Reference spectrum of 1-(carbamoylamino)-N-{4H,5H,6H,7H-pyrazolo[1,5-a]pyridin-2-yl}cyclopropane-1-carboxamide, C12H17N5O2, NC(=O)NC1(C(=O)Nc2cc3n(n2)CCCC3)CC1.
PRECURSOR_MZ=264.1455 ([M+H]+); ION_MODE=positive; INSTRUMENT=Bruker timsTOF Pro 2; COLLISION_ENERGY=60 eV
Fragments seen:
#质荷比;相对强度;归属
77.039;9;
94.066;12;
96.056;100;C4H6N3+
106.041;13;C5H4N3+
110.072;8;C5H8N3+
121.076;13;C7H9N2+
122.035;51;C5H4N3O+
134.072;10;C7H8N3+
138.103;90;C7H12N3+
148.088;16;C8H10N3+
164.082;10;C8H10N3O+
176.118;9;C10H14N3+
